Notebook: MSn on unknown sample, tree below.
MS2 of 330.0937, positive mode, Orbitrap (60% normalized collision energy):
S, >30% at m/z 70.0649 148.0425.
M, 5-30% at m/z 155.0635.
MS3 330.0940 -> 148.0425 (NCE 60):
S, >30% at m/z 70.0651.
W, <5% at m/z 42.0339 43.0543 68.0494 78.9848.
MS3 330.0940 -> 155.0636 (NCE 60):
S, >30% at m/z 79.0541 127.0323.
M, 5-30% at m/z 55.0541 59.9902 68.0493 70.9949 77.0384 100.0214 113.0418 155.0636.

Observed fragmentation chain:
C13H20N3O3S2+ -(C8H10N2OS)-> C5H10NO2S+
C13H20N3O3S2+ -(C6H9NO3S)-> C7H11N2S+
{"adduct": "[M+H]+", "formula": "C13H19N3O3S2", "smiles": "c1(NC(=O)C2CCCN2S(C)(=O)=O)nc2c(s1)CCCC2"}
